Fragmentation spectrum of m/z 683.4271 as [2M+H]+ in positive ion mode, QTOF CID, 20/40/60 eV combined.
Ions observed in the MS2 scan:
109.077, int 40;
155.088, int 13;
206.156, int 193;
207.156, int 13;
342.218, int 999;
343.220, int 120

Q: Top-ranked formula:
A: C20H27N3O2
Q: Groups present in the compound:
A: amide; methoxy; benzene ring; piperidine; pyrazole
Q: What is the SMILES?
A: COc1ccccc1CC1CCN(C(=O)Cc2cnn(C)c2C)CC1
